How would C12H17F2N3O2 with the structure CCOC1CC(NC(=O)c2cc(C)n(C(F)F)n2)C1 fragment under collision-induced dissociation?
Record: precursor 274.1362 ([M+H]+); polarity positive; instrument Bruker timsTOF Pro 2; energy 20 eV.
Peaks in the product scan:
274.137 30, 228.095 63, 211.072 8, 210.085 20, 177.048 3, 159.037 100, 99.081 3
